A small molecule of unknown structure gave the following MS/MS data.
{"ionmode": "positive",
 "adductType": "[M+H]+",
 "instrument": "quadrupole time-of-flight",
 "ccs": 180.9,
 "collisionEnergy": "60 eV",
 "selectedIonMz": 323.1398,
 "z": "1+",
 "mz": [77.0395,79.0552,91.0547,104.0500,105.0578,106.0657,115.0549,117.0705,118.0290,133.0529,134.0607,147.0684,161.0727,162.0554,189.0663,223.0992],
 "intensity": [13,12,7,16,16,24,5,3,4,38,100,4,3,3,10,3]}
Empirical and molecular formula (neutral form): C19H18N2O3. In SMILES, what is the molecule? Cc1ccc2oc(C(=O)N3COCCC3c3ccccc3)cc2n1.
